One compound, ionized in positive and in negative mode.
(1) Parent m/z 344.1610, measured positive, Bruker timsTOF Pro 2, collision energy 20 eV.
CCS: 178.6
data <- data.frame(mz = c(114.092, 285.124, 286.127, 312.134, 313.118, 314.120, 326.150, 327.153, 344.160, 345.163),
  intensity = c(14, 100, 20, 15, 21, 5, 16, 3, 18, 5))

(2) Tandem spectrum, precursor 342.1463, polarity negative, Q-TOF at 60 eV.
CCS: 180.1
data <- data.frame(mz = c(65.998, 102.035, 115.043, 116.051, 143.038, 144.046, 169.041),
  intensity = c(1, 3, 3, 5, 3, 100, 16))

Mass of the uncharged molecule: 343.1537 from 344.1610 as [M+H]+; 343.1536 from 342.1463 as [M-H]-.
{"formula": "C18H21N3O4", "fragments": "from the [M-H]- precursor, 169.041 C10H5N2O-; 144.046 C9H6NO-; 116.051 C8H6N-; 115.043 C8H5N-", "name": "2-(methoxymethyl)-N-methyl-1-(4-oxo-1,4-dihydroquinoline-2-carbonyl)pyrrolidine-2-carboxamide", "smiles": "CNC(=O)C1(COC)CCCN1C(=O)c1cc(=O)c2ccccc2[nH]1"}
